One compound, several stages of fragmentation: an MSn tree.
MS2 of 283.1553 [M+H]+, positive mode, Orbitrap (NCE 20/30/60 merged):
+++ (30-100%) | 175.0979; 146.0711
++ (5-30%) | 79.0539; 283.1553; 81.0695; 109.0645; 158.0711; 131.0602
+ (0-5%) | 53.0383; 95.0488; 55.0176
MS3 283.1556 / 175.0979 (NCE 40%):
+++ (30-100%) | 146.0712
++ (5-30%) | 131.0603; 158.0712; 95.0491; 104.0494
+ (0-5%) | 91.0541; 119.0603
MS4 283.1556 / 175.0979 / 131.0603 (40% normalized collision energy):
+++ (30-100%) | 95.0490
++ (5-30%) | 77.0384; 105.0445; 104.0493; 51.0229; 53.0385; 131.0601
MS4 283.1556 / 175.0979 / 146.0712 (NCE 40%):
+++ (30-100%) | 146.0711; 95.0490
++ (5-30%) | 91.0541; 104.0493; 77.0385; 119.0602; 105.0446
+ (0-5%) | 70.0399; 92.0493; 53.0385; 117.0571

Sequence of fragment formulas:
C16H19N4O+, minus C7H8O gives C9H11N4+, minus CH4N2 gives C8H7N2+
C16H19N4O+, minus C7H8O gives C9H11N4+, minus CH3N gives C8H8N3+
FORMULA: C16H18N4O
SMILES: O=C(NCc1nncn1-c1ccccc1)C1CC12CCC2
